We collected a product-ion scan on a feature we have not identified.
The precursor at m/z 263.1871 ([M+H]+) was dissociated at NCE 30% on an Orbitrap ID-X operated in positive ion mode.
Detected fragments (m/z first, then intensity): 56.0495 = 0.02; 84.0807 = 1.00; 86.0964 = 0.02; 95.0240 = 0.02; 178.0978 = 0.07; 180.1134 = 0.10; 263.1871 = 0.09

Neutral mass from [M+H]+: 263.1871 - 1.0073 = 262.1798 Da.
5 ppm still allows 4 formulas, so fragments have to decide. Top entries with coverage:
C14H22N4O +1.8 ppm, 100%
C11H23FN4O2 -2.6 ppm, 85%
C14H30S2 +3.5 ppm, 0%
C12H27N2O2P -4.5 ppm, 85%
Best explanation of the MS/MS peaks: C14H22N4O (+1.8 ppm, RDBE 6).
Observed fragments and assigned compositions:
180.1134 C9H14N3O+, loss of C5H9N
178.0978 C9H12N3O+, loss of C5H11N
84.0807 C5H10N+, loss of C9H13N3O; tetrahydropyridinium (piperidine type)
We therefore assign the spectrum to N1CCCC(n2cc(C(=O)NCC3(C)CC3)cn2)C1, a compound of formula C14H22N4O.
